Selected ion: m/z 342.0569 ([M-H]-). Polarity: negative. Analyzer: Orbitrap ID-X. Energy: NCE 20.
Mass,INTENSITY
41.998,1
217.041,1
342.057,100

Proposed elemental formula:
C15H18ClNO4S
Rings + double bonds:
7
In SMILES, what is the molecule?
C12CCC(CC1(C)C(=O)NS(=O)(=O)Cc1cccc(Cl)c1)O2
